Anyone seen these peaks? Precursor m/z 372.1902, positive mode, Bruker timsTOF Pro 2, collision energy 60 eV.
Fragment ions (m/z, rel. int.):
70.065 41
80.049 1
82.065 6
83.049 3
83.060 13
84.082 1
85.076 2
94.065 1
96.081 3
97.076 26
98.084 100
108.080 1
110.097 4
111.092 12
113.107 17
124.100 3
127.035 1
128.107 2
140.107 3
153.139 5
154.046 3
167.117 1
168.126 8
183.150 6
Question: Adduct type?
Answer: [M+H]+
Question: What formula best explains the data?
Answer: C18H24F3N3O2
Question: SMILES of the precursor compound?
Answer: C1CN(CC2CCOC2)CCN1CC(=O)Nc1ccccc1C(F)(F)F
